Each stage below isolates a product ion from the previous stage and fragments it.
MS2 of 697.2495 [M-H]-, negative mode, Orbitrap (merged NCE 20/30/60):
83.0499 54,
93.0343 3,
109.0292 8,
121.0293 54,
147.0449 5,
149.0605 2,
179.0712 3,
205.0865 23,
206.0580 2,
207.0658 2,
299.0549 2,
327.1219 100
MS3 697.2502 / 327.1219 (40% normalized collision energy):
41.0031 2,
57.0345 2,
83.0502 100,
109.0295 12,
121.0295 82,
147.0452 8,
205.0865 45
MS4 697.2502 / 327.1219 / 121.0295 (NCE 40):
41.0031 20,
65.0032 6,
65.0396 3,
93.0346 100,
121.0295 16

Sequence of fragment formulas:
C36H41O14-, minus C17H22O9 gives C19H19O5-, minus C12H14O3 gives C7H5O2-
Formula: C36H42O14
Smiles: Oc1ccc(CCC(=O)CC(CCc2ccc(O)c(O)c2)OC2OC(COC(=O)C=Cc3ccc(OC)c(OC)c3)C(O)C(O)C2O)cc1O
